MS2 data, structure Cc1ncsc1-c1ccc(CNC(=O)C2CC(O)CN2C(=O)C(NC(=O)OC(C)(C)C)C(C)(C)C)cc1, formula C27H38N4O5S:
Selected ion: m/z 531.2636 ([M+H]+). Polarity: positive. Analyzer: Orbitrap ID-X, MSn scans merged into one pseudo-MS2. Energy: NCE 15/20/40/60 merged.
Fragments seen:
68.0494:13[C4H6N+]  86.0600:42[C4H8NO+]  86.0964:18[C5H12N+]  128.0621:13  188.0530:100[C11H10NS+]  205.0797:12[C11H13N2S+]  318.1276:45  431.2117:17[C22H31N4O3S+]
